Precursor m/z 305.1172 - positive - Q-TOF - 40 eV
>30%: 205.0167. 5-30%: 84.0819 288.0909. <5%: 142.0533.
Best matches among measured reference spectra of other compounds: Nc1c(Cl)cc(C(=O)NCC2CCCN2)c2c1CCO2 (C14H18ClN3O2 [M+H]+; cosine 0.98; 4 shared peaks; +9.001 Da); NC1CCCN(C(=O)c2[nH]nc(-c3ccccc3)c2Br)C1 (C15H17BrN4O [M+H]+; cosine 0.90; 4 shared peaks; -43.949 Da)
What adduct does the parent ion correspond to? [M+H]+
Which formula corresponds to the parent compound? C15H17ClN4O
Top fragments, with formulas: 288.0909 C15H15ClN3O+, 205.0167 C10H6ClN2O+, 142.0533 C9H6N2+, 84.0819 C5H10N+
Losses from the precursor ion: H3N (ammonia) to 288.0909
Double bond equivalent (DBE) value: 9
Structure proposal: NCC1CCCN1C(=O)c1ccn(-c2cccc(Cl)c2)n1
Structure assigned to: 1-{1-[1-(3-chlorophenyl)-1H-pyrazole-3-carbonyl]pyrrolidin-2-yl}methanamine
